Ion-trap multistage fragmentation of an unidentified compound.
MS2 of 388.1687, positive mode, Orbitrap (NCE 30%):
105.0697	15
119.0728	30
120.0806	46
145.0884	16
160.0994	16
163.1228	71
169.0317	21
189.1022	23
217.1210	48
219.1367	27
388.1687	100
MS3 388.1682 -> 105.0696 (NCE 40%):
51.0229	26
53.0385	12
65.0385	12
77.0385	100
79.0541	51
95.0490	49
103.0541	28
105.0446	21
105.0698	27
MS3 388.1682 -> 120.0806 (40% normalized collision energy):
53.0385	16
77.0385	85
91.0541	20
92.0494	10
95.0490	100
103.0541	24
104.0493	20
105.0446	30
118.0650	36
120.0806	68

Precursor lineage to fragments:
C20H26N3O3S+ -(C12H17N3O3S)-> C8H9+
C20H26N3O3S+ -(C12H16N2O3S)-> C8H10N+
How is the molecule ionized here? [M+H]+
Which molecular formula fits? C20H25N3O3S
What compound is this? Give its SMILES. c1ccc(N2CCN(C(=O)CNS(=O)(=O)c3cc(C)ccc3C)CC2)cc1
